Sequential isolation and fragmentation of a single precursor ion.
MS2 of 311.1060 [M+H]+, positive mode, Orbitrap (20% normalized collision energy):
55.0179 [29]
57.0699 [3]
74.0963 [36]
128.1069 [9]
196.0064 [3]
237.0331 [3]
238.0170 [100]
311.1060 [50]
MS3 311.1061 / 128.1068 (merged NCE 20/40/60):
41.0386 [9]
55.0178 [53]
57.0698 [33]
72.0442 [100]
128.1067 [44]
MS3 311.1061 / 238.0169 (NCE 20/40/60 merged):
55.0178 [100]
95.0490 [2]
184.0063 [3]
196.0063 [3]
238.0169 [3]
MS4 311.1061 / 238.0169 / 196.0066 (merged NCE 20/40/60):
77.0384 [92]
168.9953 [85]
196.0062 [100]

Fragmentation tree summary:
C14H19N2O4S+, minus C7H5NO3S gives C7H14NO+
C14H19N2O4S+, minus C4H11N gives C10H8NO4S+, minus C2H2O gives C8H6NO3S+
formula: C14H18N2O4S
smiles: CC(C)CNC(=O)CCN1C(=O)c2ccccc2S1(=O)=O
